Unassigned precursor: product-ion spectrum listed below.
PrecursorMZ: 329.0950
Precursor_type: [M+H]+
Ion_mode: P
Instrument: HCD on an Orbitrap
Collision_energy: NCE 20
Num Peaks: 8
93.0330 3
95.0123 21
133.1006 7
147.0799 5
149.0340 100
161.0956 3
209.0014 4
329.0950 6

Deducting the [M+H]+ adduct from the precursor gives 329.0950 - 1.0073 = 328.0877 Da.
Elemental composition C17H16N2O3S (-1.3 ppm, RDBE 11), picked from 41 formulas within 5 ppm.
Sub-formulas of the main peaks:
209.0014 C8H5N2O3S+, loss of C9H12
147.0799 C10H11O+, loss of C7H6N2O2S
133.1006 C10H13+, loss of C7H4N2O3S
Product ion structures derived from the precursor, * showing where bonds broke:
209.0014 *C(=O)CSc1nnc(-c2ccco2)o1
147.0799 *C(=O)c1c(C)cc(C)cc1C
The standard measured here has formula C17H16N2O3S and structure Cc1cc(C)c(C(=O)CSc2nnc(-c3ccco3)o2)c(C)c1.
